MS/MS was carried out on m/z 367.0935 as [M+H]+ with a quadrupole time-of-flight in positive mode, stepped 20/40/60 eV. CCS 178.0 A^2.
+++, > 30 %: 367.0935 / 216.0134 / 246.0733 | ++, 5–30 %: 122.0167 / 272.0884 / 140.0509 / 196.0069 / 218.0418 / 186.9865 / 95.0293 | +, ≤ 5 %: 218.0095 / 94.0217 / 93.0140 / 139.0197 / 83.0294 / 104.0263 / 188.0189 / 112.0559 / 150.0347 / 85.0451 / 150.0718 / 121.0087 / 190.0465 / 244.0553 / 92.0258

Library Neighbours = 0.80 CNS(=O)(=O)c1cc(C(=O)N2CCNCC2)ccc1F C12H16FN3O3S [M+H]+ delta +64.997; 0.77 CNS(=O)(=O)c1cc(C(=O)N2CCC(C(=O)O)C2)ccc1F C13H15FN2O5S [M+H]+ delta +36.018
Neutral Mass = 366.0850
Candidate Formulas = C18H19ClO6 (-2.2 ppm), C17H16F2N2O3S (+3.4 ppm), C12H23Cl2F2N2O2P (+5.5 ppm), C14H18ClF3N4S (-8.3 ppm); 148 CHNOPSFCl formulas within 10 ppm
Formula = C17H16F2N2O3S
Fragments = 272.0884 C16H12F2NO+, 246.0733 C14H10F2NO+, 216.0134 C8H7FNO3S+, 196.0069 C8H6NO3S+, 122.0167 C7H3FO+
Smiles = c12cc(F)ccc1N(C(=O)c1ccc(F)c(S(=O)(=O)NC)c1)CCC2
